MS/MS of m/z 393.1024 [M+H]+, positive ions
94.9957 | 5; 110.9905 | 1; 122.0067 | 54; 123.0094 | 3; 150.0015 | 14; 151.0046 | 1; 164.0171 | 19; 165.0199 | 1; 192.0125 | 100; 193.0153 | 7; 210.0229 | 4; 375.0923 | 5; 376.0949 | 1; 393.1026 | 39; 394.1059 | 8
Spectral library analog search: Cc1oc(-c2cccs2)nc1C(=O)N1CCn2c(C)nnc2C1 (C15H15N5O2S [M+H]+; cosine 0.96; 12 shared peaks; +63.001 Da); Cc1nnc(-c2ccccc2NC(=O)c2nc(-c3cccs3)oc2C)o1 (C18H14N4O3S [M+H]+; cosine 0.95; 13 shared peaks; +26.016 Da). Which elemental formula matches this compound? C20H16N4O3S. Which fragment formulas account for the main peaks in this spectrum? 375.0923 C20H15N4O2S+; 192.0125 C9H6NO2S+; 164.0171 C8H6NOS+; 150.0015 C7H4NOS+; 122.0067 C6H4NS+. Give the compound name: 5-methyl-N-[2-methyl-4-(pyrimidin-2-yloxy)phenyl]-2-(thiophen-2-yl)-1,3-oxazole-4-carboxamide. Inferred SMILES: Cc1cc(Oc2ncccn2)ccc1NC(=O)c1nc(-c2cccs2)oc1C. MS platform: Bruker timsTOF Pro 2. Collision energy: stepped 20/40/60 eV. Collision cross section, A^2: 202.1.
